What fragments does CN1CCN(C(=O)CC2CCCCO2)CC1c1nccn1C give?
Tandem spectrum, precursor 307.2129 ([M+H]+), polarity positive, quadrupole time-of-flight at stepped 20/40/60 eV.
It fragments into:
30-100%: 307.213 [C16H27N4O2+] / 225.161 [C12H21N2O2+]
5-30%: 99.092 [C5H11N2+] / 98.084 [C5H10N2+] / 97.076 [C5H9N2+] / 85.066 [C5H9O+] / 84.068 [C4H8N2+] / 83.061 [C4H7N2+]
0-5%: 141.103 [C7H13N2O+]
